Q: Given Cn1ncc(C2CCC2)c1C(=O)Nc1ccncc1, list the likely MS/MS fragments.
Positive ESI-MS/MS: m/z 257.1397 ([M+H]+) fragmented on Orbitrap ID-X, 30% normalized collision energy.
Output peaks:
94.065 -- 0.08
96.044 -- 0.96
106.065 -- 0.03 C7H8N+
108.081 -- 0.08
109.076 -- 0.03 C6H9N2+
121.039 -- 0.38 C6H5N2O+
135.055 -- 0.22 C7H7N2O+
135.091 -- 0.79 C8H11N2+
137.107 -- 0.04 C8H13N2+
163.087 -- 1.00 C9H11N2O+
229.109 -- 0.49 C12H13N4O+
257.140 -- 0.46 C14H17N4O+
